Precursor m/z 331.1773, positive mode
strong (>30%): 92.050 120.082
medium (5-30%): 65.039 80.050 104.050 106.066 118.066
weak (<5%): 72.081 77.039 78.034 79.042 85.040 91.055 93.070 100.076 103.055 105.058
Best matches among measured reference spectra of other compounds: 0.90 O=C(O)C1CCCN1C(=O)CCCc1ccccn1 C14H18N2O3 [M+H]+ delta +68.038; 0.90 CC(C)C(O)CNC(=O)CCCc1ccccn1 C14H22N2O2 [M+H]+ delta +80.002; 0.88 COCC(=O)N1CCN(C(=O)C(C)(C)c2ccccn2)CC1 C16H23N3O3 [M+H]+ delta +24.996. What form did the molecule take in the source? [M+H]+. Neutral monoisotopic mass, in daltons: 330.1692. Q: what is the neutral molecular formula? C17H22N4O3. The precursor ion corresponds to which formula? C17H23N4O3+. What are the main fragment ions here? 120.082 C8H10N+; 118.066 C8H8N+; 106.066 C7H8N+; 104.050 C7H6N+; 92.050 C6H6N+; 91.055 C7H7+; 80.050 C5H6N+; 65.039 C5H5+. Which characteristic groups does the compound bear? amide, pyridine, morpholine. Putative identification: 2-methyl-1-[(2R,6R)-2-methyl-6-(5-methyl-1,3,4-oxadiazol-2-yl)morpholin-4-yl]-2-(pyridin-3-yl)propan-1-one. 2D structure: O=C(N1CC(C)OC(c2nnc(C)o2)C1)C(C)(C)c1cccnc1. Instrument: Bruker timsTOF Pro 2. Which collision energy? 60 eV. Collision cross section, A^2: 171.4.
